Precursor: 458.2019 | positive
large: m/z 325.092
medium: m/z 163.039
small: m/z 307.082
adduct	[M+NH4]+
neutral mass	440.1682
formula	C21H28O10
class	Phenylpropanoids and polyketides > Cinnamic acids and derivatives > Hydroxycinnamic acids and derivatives
np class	Shikimates and Phenylpropanoids > Phenylpropanoids (C6-C3)
groups	ester, phenol, alcohol, glycoside, benzene ring
smiles	O=C(C=Cc1ccc(O)c(O)c1)OC1C(OC2CCCCC2O)OC(CO)C(O)C1O
name	Grandidentoside
reported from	Populus grandidentata
instrument	Orbitrap ID-X
collision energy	15% (normalized)
